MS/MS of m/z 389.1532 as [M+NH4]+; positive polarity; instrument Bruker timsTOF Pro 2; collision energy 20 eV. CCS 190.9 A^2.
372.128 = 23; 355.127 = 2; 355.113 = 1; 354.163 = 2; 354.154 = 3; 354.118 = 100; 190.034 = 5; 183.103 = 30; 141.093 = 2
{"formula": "C17H22FNO5S", "neutral_losses": "H3N (ammonia from the adduct) to 372.128", "smiles": "CS(=O)(=O)c1ccc(F)c(NC(=O)CC2(CC(=O)O)CCCCC2)c1"}
